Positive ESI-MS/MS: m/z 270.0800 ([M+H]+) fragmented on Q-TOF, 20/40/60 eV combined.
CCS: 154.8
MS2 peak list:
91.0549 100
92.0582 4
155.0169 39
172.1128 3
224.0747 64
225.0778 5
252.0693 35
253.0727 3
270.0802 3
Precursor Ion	C12H16NO4S+
Neutral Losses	H2O (water) to 252.0693, CH2O2 (formic acid (or H2O + CO)) to 224.0747
Formula	C12H15NO4S
Rdbe	6
Groups	carboxylic acid; sulfonamide; benzene ring; pyrrolidine
Smiles	c1ccc(C)cc1S(=O)(=O)N1CCC(C(=O)O)C1
Name	1-(3-methylbenzenesulfonyl)pyrrolidine-3-carboxylic acid
